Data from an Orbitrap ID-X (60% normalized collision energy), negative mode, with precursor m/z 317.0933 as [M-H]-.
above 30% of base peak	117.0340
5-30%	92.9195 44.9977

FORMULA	C19H14N2O3
GROUPS	amide, benzene ring, pyridine, furan
SMILES	O=C(NCc1cncc(-c2ccoc2)c1)c1cc2ccccc2o1
